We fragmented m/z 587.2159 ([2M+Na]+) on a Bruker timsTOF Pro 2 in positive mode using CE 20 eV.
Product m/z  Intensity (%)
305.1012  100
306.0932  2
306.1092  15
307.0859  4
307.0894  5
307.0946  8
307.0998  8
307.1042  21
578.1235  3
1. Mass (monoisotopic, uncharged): 282.1135
2. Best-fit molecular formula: C14H19ClN2O2
